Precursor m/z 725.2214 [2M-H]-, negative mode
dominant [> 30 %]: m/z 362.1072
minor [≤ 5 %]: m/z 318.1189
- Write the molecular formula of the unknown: C18H21NO5S
- Instrument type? Bruker timsTOF Pro 2
- Energy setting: 20 eV
- Collision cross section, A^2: 265.3
